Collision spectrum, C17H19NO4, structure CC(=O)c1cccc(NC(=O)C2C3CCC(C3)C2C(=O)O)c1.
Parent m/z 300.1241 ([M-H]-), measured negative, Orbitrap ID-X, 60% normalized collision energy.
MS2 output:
41.0028   5%; 92.0499   4%; 124.0159   7%; 134.0604   100%; 165.0548   9%; 241.0734   3%; 256.1334   10%
